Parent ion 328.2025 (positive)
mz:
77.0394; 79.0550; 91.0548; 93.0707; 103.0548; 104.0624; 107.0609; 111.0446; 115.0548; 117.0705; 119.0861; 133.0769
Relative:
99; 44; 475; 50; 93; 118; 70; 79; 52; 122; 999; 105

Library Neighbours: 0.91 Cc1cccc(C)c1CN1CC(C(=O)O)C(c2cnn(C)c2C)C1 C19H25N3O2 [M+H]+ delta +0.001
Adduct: [M+H]+
Neutral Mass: 327.1947
Formula: C19H25N3O2
Fragments: 133.0769 C8H9N2+; 119.0861 C9H11+; 117.0705 C9H9+; 104.0624 C8H8+; 91.0548 C7H7+
Smiles: c1c(CN(C)C(=O)C2CCCOC2c2ncc[nH]2)ccc(C)c1C
Instrument: Bruker timsTOF Pro 2
Collision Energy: 60 eV
Ccs: 177.7
